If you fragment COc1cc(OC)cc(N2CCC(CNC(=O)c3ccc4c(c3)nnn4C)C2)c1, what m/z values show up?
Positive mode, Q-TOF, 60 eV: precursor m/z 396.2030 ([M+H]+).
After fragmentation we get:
**over 30%** 104.0498 [C7H6N+], 132.0447 [C8H6NO+]
**5 to 30%** 77.0391 [C6H5+], 78.0343 [C5H4N+], 105.0338 [C7H5O+], 117.0212, 160.0508 [C8H6N3O+], 166.0865 [C9H12NO2+]
**up to 5%** 91.0183 [C6H3O+], 138.0674, 190.0866 [C11H12NO2+], 206.1177 [C12H16NO2+]
